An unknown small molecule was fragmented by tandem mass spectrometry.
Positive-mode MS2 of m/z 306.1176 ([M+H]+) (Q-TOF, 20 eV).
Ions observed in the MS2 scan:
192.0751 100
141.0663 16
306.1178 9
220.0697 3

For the [M+H]+ case the neutral comes to 306.1176 - 1.0073 = 305.1103 Da.
Entry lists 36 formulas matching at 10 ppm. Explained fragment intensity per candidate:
C11H14F3N5O2 +1.2 ppm, 100%
C9H19N7OS2 +3.5 ppm, 100%
C6H15ClF3N9 +4.0 ppm, 100%
C14H13F2N5O +4.9 ppm, 100%
C13H15N5O4 -6.8 ppm, 100%
Spectrum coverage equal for C11H14F3N5O2 and C13H15N5O4. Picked C11H14F3N5O2, +1.2 ppm, RDBE 6.
Taking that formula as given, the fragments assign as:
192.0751 C7H9F3N3+, loss of C4H6N2O2
141.0663 C6H9N2O2+, loss of C5H6F3N3
These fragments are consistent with 1-(2-{[1-(2,2,2-trifluoroethyl)-1H-pyrazol-3-yl]amino}propanoyl)imidazolidin-2-one, C11H14F3N5O2 (CC(Nc1ccn(CC(F)(F)F)n1)C(=O)N1CCNC1=O).
